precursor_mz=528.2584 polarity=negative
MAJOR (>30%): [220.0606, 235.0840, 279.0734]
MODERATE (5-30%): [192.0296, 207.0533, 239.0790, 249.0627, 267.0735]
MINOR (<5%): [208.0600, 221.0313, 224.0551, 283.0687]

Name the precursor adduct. [M-H]-. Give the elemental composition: C29H39NO8. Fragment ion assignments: 279.0734 C13H13NO6-, 220.0606 C11H10NO4-, 192.0296 C9H6NO4-. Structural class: Amino acids, peptides, and analogues. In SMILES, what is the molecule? COc1cc2c(c(O)c1OCC=C(C)CCC=C(C)CCC=C(C)C)CN(C(CCC(=O)O)C(=O)O)C2=O. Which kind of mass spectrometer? Orbitrap ID-X. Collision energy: 30% (normalized).
